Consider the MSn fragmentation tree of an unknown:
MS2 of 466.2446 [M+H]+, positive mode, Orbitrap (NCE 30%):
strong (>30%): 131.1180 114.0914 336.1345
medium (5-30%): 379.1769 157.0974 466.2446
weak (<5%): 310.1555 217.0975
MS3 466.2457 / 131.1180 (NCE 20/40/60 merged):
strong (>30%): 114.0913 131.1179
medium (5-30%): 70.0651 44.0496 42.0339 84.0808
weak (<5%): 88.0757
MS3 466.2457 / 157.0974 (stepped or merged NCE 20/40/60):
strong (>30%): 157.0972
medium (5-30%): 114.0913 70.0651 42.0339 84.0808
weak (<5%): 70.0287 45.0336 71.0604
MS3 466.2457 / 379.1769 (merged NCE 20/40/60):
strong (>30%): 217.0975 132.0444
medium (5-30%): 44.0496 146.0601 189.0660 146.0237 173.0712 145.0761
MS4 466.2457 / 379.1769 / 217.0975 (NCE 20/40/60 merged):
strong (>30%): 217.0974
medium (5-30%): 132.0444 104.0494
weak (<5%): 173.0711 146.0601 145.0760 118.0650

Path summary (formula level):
C25H32N5O4+, minus C19H17N3O3 gives C6H15N2O+
C25H32N5O4+, minus C18H19N3O2 gives C7H13N2O2+
C25H32N5O4+, minus C4H9NO gives C21H23N4O3+, minus C9H10N2O gives C12H13N2O2+
FORMULA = C25H31N5O4
SMILES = O=C(NCCN1CCOCC1)Nc1ccc(C(=O)C=Cc2cccc(N3CCOCC3)n2)cc1
